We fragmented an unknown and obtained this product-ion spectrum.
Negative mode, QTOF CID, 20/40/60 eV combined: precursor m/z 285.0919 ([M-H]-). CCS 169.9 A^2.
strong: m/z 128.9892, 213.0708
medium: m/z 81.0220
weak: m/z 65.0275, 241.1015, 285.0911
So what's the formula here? C12H18N2O4S
Sum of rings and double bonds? 5
Resolved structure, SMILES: CCn1cc(S(=O)(=O)N(C)CC2CC2)cc1C(=O)O
